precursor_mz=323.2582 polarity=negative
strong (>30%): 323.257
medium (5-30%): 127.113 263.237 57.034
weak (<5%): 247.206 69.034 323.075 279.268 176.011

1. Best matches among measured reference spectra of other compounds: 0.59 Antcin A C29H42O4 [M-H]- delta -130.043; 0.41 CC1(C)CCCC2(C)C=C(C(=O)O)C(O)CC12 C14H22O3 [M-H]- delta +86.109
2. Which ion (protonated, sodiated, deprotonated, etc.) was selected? [M-H]-
3. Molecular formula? C20H36O3
4. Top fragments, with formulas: 263.237 C18H31O-; 127.113 C8H15O-; 57.034 C3H5O-
5. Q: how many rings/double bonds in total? 3
6. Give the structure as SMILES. CC(CCC1C(C)(O)CCC2C(C)(C)CCCC21C)CC(=O)O
7. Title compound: Labdanolic acid
8. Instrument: Orbitrap ID-X
9. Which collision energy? stepped or merged NCE 20/60
